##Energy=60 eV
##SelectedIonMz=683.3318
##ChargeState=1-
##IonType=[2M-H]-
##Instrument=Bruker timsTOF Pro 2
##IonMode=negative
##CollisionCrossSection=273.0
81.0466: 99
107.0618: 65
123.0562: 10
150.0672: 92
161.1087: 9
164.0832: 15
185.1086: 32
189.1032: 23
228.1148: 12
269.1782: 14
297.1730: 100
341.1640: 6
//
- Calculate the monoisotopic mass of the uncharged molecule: 342.1692
- Provide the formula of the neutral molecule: C18H22N4O3
- Name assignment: 5-[4-(2,4-dimethylphenyl)piperazine-1-carbonyl]-1-methyl-1H-pyrazole-3-carboxylic acid
- Suggested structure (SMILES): Cc1ccc(N2CCN(C(=O)c3cc(C(=O)O)nn3C)CC2)c(C)c1
